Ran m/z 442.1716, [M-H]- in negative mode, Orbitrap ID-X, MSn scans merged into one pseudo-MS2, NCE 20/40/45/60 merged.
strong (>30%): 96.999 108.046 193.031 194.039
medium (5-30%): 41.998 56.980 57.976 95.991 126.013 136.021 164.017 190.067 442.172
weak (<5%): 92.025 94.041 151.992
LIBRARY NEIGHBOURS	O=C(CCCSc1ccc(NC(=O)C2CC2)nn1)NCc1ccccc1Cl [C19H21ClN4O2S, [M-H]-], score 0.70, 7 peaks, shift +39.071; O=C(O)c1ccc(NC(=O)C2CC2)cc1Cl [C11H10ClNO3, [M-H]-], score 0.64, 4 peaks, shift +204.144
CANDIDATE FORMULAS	C22H26FN5O2S (-0.6 ppm), C15H29ClF2N7O2P (+2.7 ppm), C19H33ClF2NO4P (-3.4 ppm); 83 CHNOPSFCl formulas within 5 ppm
FORMULA	C22H26FN5O2S
PRECURSOR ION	C22H25FN5O2S-
FRAGMENTS	194.039 C8H8N3OS-, 164.017 C8H6NOS-, 126.013 C4H4N3S-, 108.046 C6H6NO-, 96.999 C4H3NS-
RDBE	12
GROUPS	amide; aniline nitrogen; thioether; benzene ring; piperazine; aryl fluoride
SMILES	O=C(Nc1ccc(SCCCC(=O)N2CCN(c3ccccc3F)CC2)nn1)C1CC1
